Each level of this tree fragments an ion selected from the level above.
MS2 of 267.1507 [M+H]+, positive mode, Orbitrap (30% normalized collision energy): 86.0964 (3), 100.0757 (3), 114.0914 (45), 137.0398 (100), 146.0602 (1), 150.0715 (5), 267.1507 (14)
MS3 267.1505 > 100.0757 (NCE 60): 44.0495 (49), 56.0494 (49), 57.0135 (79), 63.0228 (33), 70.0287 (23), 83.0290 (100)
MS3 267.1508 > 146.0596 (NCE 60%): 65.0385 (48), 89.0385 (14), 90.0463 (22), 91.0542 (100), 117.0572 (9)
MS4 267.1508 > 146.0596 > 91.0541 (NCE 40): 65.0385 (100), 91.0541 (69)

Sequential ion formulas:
C14H20FN2O2+ -(C9H10FNO)-> C5H10NO+
C14H20FN2O2+ -(C5H12FNO)-> C9H8NO+ -(C2HNO)-> C7H7+
FORMULA: C14H19FN2O2
SMILES: Cc1cc(C(=O)NCC2CN(C)CCO2)ccc1F
